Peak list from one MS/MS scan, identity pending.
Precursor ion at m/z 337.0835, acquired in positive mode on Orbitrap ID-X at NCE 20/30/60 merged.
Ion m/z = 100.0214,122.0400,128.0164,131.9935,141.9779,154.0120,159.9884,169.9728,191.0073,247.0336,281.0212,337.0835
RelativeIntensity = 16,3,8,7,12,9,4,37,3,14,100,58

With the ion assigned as [M+H]+, the free molecule has mass 337.0835 - 1.0073 = 336.0762.
Considering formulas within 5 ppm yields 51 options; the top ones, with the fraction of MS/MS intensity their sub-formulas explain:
C15H19ClF2O2S 0.0 ppm, 74%
C14H19F2O3PS +0.5 ppm, 75%
C16H17FN2OS2 -1.2 ppm, 100%
C10H16F4N2O4S -1.4 ppm, 82%
C12H14F2N2O7 -2.0 ppm, 76%
Assigned: C16H17FN2OS2; ppm error -1.2; rings + double bonds 9.
Fragment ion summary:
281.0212 C12H10FN2OS2+, loss of C4H8
247.0336 C12H8FN2OS+, loss of C4H10S
169.9728 C6H4NOS2+, loss of C10H14FN
Interpreted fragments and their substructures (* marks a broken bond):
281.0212 *Sc1nc2c(c(=O)n1-c1ccc(F)cc1)SCC2
247.0336 *c1nc2c(c(=O)n1-c1ccc(F)cc1)SCC2
Correct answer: CCC(C)Sc1nc2c(c(=O)n1-c1ccc(F)cc1)SCC2 with formula C16H17FN2OS2
A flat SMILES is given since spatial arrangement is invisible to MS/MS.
